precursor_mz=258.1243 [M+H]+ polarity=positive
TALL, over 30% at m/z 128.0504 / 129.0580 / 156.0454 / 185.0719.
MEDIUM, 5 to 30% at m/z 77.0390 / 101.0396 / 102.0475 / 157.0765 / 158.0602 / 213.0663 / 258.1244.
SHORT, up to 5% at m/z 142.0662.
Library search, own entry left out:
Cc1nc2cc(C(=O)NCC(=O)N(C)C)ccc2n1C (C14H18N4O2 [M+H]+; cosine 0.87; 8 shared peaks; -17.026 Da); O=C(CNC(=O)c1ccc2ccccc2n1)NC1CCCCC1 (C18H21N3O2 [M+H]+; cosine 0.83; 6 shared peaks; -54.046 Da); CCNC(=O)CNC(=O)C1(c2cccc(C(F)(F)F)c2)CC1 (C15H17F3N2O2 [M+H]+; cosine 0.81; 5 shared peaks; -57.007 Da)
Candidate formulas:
C9H18F3N3S (-1.3 ppm), C14H15N3O2 (+2.3 ppm), C8H17F2N3O4 (-6.6 ppm), C9H21FNO4P (-8.6 ppm); 16 CHNOPSFCl formulas within 10 ppm
What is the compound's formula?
C14H15N3O2
Give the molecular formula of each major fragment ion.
213.0663 C12H9N2O2+; 185.0719 C11H9N2O+; 158.0602 C10H8NO+; 157.0765 C10H9N2+; 156.0454 C10H6NO+; 129.0580 C9H7N+; 128.0504 C9H6N+; 77.0390 C6H5+
What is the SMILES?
c12ccccc1c(C(=O)NCC(=O)N(C)C)cnc2
Instrument:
Bruker timsTOF Pro 2
Collision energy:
20/40/60 eV combined
Collision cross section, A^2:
162.6
